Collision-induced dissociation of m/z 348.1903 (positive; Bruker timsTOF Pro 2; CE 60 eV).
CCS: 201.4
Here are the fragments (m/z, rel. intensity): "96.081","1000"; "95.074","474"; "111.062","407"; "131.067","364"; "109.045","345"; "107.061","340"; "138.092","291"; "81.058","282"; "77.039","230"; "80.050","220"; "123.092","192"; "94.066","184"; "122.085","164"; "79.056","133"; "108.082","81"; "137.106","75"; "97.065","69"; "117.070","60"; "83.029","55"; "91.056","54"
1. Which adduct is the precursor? [M+H]+
2. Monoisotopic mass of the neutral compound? 347.1821
3. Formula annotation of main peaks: 131.067 C7H9F2+, 109.045 C7H6F+, 96.081 C6H10N+, 95.074 C6H9N+, 81.058 C5H7N+
4. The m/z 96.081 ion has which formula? C6H10N+
5. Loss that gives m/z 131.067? C9H16FN3O2
6. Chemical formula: C16H24F3N3O2
7. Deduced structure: Cc1noc(C)c1CC(C)NC(=O)NC1CCC(C(F)(F)F)CC1
8. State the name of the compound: 3-[1-(3,5-dimethyl-1,2-oxazol-4-yl)propan-2-yl]-1-[4-(trifluoromethyl)cyclohexyl]urea
